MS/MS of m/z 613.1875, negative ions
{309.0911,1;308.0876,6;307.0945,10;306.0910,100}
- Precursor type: [2M-H]-
- Candidate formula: C16H18ClNO3
- Instrument: Bruker timsTOF Pro 2
- Collision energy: 20 eV
- CCS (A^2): 242.7
